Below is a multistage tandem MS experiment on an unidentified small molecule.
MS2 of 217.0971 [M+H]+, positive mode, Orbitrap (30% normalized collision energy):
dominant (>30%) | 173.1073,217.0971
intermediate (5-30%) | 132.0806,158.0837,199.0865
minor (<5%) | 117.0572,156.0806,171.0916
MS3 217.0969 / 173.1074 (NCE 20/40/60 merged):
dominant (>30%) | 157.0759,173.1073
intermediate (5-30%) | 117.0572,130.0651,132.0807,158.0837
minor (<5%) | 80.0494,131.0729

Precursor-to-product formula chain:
C12H13N2O2+, minus CO2 gives C11H13N2+
Elemental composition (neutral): C12H12N2O2
Tentative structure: Cc1cc(C(=O)O)c(C)n1-c1cccnc1
